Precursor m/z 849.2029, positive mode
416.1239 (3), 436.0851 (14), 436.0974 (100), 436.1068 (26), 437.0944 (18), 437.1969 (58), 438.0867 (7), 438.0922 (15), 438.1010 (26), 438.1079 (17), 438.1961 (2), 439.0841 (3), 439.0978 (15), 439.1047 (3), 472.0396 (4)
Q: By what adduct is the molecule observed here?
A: [2M+Na]+
Q: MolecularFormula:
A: C20H20ClN5OS
Q: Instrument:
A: Bruker timsTOF Pro 2
Q: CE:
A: 40 eV
Q: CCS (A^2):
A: 273.5
